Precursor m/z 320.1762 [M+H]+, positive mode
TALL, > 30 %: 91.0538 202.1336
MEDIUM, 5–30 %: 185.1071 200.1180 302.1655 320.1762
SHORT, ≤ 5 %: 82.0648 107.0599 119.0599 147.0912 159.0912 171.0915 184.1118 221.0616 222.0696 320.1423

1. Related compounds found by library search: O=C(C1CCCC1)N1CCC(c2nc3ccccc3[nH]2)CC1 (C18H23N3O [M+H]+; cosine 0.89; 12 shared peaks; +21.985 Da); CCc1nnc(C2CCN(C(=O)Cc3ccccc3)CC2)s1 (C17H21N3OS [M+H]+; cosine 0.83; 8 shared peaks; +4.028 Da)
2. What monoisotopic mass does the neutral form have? 319.1685
3. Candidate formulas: C20H21N3O (+1.4 ppm), C9H24ClF2N7O (-3.0 ppm), C12H25N5O3S (+3.5 ppm), C10H22FN9S (-4.3 ppm), C19H26ClNO (-4.3 ppm); 12 CHNOPSFCl formulas within 5 ppm
4. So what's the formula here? C20H21N3O
5. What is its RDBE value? 12
6. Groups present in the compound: amide; benzene ring; piperidine; imidazole
7. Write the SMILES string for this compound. O=C(Cc1ccccc1)N1CCC(c2nc3ccccc3[nH]2)CC1
8. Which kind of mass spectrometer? Orbitrap ID-X
9. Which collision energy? NCE 45
